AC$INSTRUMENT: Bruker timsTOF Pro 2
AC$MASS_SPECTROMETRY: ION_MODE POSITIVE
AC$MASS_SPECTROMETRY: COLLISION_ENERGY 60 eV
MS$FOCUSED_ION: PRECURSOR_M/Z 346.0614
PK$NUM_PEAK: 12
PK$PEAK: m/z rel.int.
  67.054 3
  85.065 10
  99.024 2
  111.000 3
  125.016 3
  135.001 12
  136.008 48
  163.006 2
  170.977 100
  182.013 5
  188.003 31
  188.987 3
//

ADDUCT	[M+H]+
FORMULA	C15H17Cl2NO4
SMILES	CC(NC(=O)C1CCCOC1)(C(=O)O)c1ccc(Cl)c(Cl)c1
